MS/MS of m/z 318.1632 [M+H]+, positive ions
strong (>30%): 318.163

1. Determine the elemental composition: C17H23N3OS
2. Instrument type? Orbitrap ID-X
3. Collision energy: NCE 20%
